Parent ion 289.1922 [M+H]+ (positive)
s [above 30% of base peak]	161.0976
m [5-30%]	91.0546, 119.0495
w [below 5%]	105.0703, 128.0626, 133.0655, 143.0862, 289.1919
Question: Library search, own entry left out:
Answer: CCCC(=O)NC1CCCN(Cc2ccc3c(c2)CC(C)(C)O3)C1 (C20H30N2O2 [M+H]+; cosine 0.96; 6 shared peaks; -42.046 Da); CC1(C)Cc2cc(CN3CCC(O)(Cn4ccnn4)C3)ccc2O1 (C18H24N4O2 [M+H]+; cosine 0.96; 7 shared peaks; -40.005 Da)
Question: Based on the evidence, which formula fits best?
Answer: C17H24N2O2
Question: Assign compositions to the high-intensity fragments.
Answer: 161.0976 C11H13O+; 119.0495 C8H7O+; 91.0546 C7H7+
Question: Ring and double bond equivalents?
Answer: 7
Question: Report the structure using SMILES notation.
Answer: CC1(C)Cc2cc(CN3CCC(C(N)=O)CC3)ccc2O1
Question: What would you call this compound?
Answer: 1-[(2,2-dimethyl-2,3-dihydro-1-benzofuran-5-yl)methyl]piperidine-4-carboxamide
Question: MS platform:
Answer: Bruker timsTOF Pro 2
Question: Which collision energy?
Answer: stepped 20/40/60 eV
